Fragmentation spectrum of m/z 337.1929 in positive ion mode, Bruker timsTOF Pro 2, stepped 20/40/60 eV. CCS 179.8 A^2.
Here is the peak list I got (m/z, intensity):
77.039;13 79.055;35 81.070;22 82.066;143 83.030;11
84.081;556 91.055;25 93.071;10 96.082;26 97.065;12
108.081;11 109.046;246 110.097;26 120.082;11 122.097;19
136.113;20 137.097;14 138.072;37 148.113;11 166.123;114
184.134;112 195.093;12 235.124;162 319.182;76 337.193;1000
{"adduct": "[M+H]+", "precursor_ion": "C18H26FN2O3+", "diagnostic_ions": "109.046 = fluorobenzyl", "formula": "C18H25FN2O3", "smiles": "O=C(CN1CCCC1C1COCCC1O)NCc1ccccc1F"}
